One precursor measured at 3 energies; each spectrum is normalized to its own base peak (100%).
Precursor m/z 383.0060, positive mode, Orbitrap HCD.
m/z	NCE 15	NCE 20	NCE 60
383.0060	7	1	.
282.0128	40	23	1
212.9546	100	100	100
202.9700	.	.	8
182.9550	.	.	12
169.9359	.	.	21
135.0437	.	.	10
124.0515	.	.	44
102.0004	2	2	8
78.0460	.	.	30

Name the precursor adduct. [M+H]+
Major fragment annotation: 282.0128 C12H13BrNO2+, 212.9546 C8H6BrO2+, 169.9359 C6H3BrO+, 135.0437 C8H7O2+, 78.0460 C6H6+
Provide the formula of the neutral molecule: C15H15BrN2O3S
SMILES: COc1ccc(Br)c(C(=O)N2CCC(Oc3nccs3)C2)c1
